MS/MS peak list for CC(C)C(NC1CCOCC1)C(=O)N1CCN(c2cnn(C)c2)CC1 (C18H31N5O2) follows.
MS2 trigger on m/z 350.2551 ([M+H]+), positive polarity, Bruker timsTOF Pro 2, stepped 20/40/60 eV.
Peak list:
strong (>30%): 156.1392 [C9H18NO+] 350.2555 [C18H32N5O2+]
medium (5-30%): 112.1129 [C7H14N+] 167.1301 [C8H15N4+]
